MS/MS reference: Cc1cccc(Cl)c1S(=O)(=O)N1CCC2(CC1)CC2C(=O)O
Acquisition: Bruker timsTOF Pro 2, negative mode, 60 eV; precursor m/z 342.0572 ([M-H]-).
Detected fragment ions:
77.965:100 120.045:38 63.962:34 121.009:5 90.036:5 118.029:4 168.019:4 107.050:3 170.026:3 203.986:2
